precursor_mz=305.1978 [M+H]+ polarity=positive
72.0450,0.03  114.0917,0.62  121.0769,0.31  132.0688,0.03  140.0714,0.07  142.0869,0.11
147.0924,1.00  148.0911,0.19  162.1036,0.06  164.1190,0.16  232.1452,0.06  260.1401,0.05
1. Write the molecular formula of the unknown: C16H24N4O2
2. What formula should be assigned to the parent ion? C16H25N4O2+
3. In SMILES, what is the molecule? C1CN(C(=O)CCCC(=O)NCC)CCN1c1ccccn1
4. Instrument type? Bruker timsTOF Pro 2
5. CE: 40 eV
6. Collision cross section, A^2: 169.2
